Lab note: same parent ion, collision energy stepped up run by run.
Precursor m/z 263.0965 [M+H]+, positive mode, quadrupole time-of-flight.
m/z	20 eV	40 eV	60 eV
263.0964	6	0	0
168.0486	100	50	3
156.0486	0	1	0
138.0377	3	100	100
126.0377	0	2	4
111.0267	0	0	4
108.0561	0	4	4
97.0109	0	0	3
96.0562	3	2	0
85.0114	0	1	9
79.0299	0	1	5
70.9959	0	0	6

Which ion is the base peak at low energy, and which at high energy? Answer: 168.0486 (C8H10NOS+) and 138.0377 (C7H8NS+), respectively.
Question: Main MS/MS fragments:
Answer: 168.0486 C8H10NOS+, 138.0377 C7H8NS+
Question: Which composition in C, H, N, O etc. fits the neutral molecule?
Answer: C12H14N4OS
Question: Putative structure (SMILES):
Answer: c1cnc(NCCc2nc3c(s2)COCC3)cn1
